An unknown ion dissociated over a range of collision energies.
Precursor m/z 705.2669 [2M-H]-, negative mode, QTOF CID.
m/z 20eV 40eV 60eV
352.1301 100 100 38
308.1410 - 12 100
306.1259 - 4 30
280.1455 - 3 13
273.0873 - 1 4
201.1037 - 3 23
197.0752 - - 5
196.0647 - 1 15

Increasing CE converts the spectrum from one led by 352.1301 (C19H18N3O4-) to one led by 308.1410 (C18H18N3O2-).
Q: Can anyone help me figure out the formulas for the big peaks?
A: 352.1301 C19H18N3O4-, 308.1410 C18H18N3O2-, 306.1259 C18H16N3O2-, 280.1455 C17H18N3O-, 201.1037 C12H13N2O-
Q: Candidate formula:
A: C19H19N3O4
Q: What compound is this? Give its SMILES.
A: O=C(Nc1cccc(C(=O)N2CCCCC2C(=O)O)c1)c1ccccn1
Q: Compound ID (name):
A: 1-[3-(pyridine-2-amido)benzoyl]piperidine-2-carboxylic acid
